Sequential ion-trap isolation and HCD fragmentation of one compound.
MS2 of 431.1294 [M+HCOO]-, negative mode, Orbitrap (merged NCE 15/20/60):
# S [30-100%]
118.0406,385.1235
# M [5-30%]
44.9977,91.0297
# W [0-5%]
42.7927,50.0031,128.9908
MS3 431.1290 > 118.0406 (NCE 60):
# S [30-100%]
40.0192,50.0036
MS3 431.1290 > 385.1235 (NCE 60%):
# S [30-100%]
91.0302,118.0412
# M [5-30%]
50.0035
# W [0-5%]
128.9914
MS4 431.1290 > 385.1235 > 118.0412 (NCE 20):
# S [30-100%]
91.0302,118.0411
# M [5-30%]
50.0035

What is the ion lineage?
C21H21ClFN4O3- -(C15H17ClFNO3)-> C6H4N3-
C21H21ClFN4O3- -(CH2O2)-> C20H19ClFN4O- -(C14H15ClFNO)-> C6H4N3-
What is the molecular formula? C20H20ClFN4O. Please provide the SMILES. CC(NC(=O)C1CCN(c2ccc(C#N)cn2)CC1)c1ccc(Cl)c(F)c1.
